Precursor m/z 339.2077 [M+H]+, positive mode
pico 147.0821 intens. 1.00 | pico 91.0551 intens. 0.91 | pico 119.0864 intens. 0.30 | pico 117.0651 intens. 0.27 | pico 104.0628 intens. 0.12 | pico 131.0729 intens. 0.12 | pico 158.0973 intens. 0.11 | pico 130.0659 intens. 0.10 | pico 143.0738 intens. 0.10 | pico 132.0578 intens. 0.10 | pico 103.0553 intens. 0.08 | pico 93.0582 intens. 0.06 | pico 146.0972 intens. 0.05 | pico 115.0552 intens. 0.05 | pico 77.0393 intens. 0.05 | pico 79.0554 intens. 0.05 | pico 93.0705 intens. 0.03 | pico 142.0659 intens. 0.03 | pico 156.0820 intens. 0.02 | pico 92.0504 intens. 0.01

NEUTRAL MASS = 338.1994
FORMULA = C21H26N2O2
SMILES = CC(C)c1ccc(C(=O)N2CCC(O)(Cc3ccccn3)CC2)cc1
INSTRUMENT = Bruker timsTOF Pro 2
COLLISION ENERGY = 60 eV
CCS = 185.3
